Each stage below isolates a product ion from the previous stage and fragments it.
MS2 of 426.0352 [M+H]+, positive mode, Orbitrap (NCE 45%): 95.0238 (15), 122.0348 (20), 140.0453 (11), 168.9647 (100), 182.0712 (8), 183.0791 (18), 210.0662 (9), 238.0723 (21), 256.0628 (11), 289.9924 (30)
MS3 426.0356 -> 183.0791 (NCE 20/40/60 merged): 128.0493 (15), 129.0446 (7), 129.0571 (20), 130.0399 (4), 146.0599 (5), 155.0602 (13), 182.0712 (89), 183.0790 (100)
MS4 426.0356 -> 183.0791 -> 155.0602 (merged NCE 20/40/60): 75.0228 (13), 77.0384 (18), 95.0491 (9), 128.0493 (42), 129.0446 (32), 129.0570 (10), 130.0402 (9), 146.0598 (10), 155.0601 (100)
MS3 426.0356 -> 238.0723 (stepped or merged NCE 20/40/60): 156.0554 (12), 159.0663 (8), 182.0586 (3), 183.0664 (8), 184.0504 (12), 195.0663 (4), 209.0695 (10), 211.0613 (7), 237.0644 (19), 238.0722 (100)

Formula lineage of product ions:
C19H14BrFN5O+ -(C8H5BrFN2O)-> C11H9N3+ -(CH2N)-> C10H7N2+
C19H14BrFN5O+ -(C7H6BrF)-> C12H8N5O+
Question: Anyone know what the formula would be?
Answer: C19H13BrFN5O
Question: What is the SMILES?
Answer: Fc1ccccc1-c1noc(-c2cncnc2NCc2ccccc2Br)n1
